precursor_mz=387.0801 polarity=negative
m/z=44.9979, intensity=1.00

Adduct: [M+HCOO]-
Neutral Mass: 342.0805
Candidate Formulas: C15H17Cl2FN4 (+1.4 ppm), C14H11FN8S (+2.2 ppm), C13H13ClF2N6O (+3.4 ppm), C9H18ClF3N2O6 (+3.9 ppm), C15H19ClN2O3S (+4.1 ppm); 51 CHNOPSFCl formulas within 5 ppm
Formula: C15H19ClN2O3S
Precursor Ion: C16H20ClN2O5S-
Smiles: O=C(NC1CCCC1)N1CC(S(=O)(=O)c2ccc(Cl)cc2)C1
Instrument: Orbitrap ID-X
Collision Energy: NCE 15
